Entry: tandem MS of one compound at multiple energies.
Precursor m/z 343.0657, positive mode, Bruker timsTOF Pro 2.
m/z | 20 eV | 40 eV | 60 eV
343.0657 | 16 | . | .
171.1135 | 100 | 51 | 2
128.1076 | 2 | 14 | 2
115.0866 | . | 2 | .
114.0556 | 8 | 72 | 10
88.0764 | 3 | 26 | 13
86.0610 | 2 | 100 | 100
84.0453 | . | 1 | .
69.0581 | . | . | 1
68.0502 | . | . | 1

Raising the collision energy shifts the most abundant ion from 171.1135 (C8H15N2O2+) to 86.0610 (C4H8NO+).
1. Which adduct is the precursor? [M+H]+
2. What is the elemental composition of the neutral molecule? C14H19BrN2O3
3. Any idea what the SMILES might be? CC(CNC(=O)N1CCCCO1)Oc1ccccc1Br
4. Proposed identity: N-[2-(2-bromophenoxy)propyl]-1,2-oxazinane-2-carboxamide
